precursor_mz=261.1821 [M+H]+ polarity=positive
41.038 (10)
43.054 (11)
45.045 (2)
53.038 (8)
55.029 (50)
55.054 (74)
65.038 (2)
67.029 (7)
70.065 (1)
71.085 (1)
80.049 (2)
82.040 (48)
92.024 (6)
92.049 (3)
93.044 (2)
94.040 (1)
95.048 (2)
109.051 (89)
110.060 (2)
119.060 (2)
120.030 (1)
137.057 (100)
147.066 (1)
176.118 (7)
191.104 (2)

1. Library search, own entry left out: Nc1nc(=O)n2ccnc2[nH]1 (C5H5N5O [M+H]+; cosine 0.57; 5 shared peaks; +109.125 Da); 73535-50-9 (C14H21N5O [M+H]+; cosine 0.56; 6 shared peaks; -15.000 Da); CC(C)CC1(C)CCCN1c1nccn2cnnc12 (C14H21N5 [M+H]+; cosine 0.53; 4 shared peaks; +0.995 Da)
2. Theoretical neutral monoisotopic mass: 260.1749
3. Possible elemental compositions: C13H20N6 (-0.5 ppm), C15H23F3 (-1.4 ppm), C12H24N2O4 (+4.7 ppm), C10H21FN6O (-4.9 ppm)
4. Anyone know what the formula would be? C13H20N6
5. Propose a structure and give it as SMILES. CCC(CC)Nc1ncnc2c1nnn2CC1CC1
6. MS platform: Orbitrap ID-X
7. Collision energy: 60% (normalized)
